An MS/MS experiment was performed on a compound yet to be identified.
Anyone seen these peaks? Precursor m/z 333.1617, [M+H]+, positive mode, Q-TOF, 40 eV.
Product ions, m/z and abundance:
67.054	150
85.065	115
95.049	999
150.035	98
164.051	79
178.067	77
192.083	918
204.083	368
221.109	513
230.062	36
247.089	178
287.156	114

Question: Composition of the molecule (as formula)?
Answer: C18H21FN2O3
Question: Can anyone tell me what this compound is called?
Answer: 1-[3-(6-fluoro-1,3-benzoxazol-2-yl)piperidine-1-carbonyl]cyclopentan-1-ol
Question: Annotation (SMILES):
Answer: c12ccc(F)cc1oc(C1CCCN(C(=O)C3(O)CCCC3)C1)n2
